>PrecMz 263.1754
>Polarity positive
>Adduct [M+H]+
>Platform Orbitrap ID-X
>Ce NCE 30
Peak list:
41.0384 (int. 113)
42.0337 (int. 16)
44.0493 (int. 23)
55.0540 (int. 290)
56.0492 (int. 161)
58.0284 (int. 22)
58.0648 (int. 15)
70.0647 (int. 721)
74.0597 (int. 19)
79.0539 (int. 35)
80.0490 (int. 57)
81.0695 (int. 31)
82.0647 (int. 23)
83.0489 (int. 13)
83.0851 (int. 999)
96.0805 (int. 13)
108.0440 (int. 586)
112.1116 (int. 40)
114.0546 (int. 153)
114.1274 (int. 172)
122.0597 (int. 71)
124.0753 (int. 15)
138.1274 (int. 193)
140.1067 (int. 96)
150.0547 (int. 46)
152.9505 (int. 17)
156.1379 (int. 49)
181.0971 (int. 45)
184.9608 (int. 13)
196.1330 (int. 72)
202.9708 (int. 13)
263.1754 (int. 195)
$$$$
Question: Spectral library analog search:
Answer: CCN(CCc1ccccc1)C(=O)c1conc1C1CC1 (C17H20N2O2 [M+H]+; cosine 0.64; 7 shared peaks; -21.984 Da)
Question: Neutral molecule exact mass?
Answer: 262.1681
Question: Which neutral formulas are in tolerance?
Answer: C15H22N2O2 (0.0 ppm), C8H22N8S (-2.6 ppm), C10H23ClN6 (+3.2 ppm); 4 CHNOPSFCl formulas within 5 ppm
Question: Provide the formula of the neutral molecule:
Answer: C15H22N2O2
Question: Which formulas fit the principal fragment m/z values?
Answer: 108.0440 C6H6NO+, 83.0851 C6H11+, 70.0647 C4H8N+
Question: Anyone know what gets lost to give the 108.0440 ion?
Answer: C9H17NO
Question: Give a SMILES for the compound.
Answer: C1(CN(C)C(=O)Cc2cc(C3CC3)no2)CCCC1
